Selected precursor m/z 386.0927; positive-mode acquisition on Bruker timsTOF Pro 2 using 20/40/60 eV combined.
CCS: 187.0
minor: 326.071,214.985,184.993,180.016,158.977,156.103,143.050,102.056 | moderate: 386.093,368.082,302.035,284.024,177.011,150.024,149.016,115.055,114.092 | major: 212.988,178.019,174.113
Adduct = [M+H]+
Fragments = 212.988 C10H7Cl2O+, 174.113 C8H16NO3+, 115.055 C9H7+
Formula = C18H21Cl2NO4
Groups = carboxylic acid, amide, benzene ring, aryl chloride
Smiles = O=C(O)CCN(C(=O)C1CC1c1ccc(Cl)cc1Cl)C1CCOCC1
Name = 3-{1-[2-(2,4-dichlorophenyl)cyclopropyl]-N-(oxan-4-yl)formamido}propanoic acid
